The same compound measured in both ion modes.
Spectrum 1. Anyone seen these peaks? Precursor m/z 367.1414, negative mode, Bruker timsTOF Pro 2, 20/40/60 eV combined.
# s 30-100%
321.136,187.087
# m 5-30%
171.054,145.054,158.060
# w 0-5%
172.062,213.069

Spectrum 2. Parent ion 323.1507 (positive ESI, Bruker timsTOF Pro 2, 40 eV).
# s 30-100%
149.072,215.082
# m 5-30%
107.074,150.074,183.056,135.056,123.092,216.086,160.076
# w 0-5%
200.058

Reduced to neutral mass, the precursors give 322.1432 from 367.1414 as [M+HCOO]-; 322.1434 from 323.1507 as [M+H]+.
Formula: C18H18N4O2
Fragments: from the [M+H]+ precursor, 215.082 C12H11N2O2+; 183.056 C11H7N2O+; 160.076 C10H10NO+; 149.072 C8H9N2O+; 135.056 C7H7N2O+
Name: 3-[(2-methoxyquinolin-4-yl)methyl]-1-[(pyridin-3-yl)methyl]urea
Smiles: O(C)c1cc(CNC(=O)NCc2cccnc2)c2ccccc2n1
